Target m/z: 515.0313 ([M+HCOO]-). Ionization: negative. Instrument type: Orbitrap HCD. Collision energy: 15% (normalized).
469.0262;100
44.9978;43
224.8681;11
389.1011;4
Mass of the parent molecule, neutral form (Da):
470.0333
Which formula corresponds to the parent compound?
C19H23BrN2O3S2
Losses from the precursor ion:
CH2O2 (formic acid from the adduct) to 469.0262
Compound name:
1-[(5-BROMOTHIOPHEN-2-YL)SULFONYL]-4-METHYL-N-[(2-METHYLPHENYL)METHYL]PIPERIDINE-4-CARBOXAMIDE
Structural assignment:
c1cccc(C)c1CNC(=O)C1(C)CCN(S(=O)(=O)c2ccc(Br)s2)CC1
